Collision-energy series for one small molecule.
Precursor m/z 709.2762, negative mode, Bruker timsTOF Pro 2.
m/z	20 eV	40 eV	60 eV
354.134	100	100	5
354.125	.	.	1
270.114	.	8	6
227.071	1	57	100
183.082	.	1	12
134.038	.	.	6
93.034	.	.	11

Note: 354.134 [C20H20NO5-] is the top peak at low CE, replaced by 227.071 [C14H11O3-] once the energy is high.
adduct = [2M-H]-
fragments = 354.134 C20H20NO5-; 227.071 C14H11O3-; 183.082 C13H11O-; 93.034 C6H5O-
formula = C20H21NO5
smiles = C1COC(CC(=O)O)CN1C(=O)c1ccc(COc2ccccc2)cc1
name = 2-{4-[4-(phenoxymethyl)benzoyl]morpholin-2-yl}acetic acid
